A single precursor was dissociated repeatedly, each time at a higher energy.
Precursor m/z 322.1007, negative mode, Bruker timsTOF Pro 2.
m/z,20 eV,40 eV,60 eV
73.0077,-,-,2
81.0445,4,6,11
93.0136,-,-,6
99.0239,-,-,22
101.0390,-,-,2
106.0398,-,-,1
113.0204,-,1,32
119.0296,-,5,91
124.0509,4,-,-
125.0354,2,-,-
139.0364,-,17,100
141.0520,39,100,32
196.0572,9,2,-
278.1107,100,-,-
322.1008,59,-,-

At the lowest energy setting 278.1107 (C14H14F2N3O-) is the base peak; at the highest, 139.0364 (C8H5F2-) is.
Question: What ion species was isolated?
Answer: [M-H]-
Question: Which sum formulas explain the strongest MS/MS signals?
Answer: 278.1107 C14H14F2N3O-; 141.0520 C8H7F2-; 139.0364 C8H5F2-; 119.0296 C8H4F-; 113.0204 C6H3F2-; 99.0239 C8H3-; 81.0445 C4H5N2-
Question: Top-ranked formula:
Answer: C15H15F2N3O3
Question: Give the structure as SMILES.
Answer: n1(C)ncc(C(=O)O)c1C(=O)NCC(C)c1cc(F)cc(F)c1
